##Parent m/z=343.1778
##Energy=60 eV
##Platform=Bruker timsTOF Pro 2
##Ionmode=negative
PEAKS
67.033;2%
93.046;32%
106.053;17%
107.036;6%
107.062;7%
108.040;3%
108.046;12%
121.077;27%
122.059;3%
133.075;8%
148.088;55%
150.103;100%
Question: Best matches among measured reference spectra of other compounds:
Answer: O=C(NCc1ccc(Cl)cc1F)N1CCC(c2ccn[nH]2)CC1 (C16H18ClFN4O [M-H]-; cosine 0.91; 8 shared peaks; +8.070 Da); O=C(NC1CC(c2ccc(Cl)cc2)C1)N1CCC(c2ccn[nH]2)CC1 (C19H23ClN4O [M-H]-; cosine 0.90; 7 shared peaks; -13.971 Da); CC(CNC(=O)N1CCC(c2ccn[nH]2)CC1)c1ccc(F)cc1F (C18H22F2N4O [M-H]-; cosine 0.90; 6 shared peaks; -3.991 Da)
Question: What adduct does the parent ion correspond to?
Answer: [M-H]-
Question: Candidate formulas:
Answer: C18H24N4O3 (+0.7 ppm), C13H24F4N4O2 (+4.5 ppm), C13H22F2N8O (-9.8 ppm); 44 CHNOPSFCl formulas within 10 ppm
Question: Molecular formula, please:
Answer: C18H24N4O3
Question: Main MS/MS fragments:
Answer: 150.103 C8H12N3-, 148.088 C8H10N3-, 121.077 C7H9N2-, 108.046 C6H6NO-, 93.046 C5H5N2-
Question: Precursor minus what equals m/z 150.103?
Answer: C10H11NO3
Question: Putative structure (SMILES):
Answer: Cc1ccn(CC(C)(O)C(=O)N2CCC(c3ncc[nH]3)CC2)c(=O)c1
